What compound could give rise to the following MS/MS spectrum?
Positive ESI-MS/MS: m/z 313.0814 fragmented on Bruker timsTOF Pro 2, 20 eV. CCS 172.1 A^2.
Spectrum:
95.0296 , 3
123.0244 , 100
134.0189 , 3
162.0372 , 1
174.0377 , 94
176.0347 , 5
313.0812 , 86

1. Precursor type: [M+H]+
2. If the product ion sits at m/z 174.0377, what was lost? C7H6FNO
3. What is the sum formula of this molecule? C17H13FN2OS
4. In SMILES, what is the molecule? O=C(NCc1nc(-c2ccccc2)cs1)c1ccc(F)cc1
